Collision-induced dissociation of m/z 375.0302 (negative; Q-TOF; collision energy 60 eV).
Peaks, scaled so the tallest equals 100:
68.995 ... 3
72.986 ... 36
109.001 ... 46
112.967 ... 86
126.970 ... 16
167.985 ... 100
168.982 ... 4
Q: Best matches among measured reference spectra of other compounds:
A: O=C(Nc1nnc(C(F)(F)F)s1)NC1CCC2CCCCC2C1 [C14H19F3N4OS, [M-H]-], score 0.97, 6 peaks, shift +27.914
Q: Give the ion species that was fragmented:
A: [M-H]-
Q: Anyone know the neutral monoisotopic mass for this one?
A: 376.0372
Q: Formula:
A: C14H12ClF3N4OS
Q: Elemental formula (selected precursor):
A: C14H11ClF3N4OS-
Q: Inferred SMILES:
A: O=C(Nc1nnc(C(F)(F)F)s1)NC(c1ccc(Cl)cc1)C1CC1
